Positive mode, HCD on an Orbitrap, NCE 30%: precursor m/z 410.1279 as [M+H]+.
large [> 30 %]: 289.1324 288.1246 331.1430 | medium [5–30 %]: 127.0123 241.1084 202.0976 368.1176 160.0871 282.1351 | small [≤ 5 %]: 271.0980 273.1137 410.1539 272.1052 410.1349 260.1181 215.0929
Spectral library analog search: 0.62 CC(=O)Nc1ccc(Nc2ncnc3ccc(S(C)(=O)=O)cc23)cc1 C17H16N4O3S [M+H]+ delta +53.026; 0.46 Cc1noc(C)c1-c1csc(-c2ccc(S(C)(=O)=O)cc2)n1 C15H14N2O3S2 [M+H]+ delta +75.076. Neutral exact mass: 409.1209. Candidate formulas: C20H19N5O3S (-0.6 ppm), C17H26ClF2N3S2 (-4.5 ppm), C12H23F3N3O7P (-4.8 ppm); 83 CHNOPSFCl formulas within 5 ppm. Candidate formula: C20H19N5O3S. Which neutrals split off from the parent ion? C2H2O (ketene) to 368.1176. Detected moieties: amide, aniline nitrogen, sulfonamide, benzene ring. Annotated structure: CC(=O)N1N=C(c2ccccc2NS(C)(=O)=O)CC1c1cccc2nccnc12.
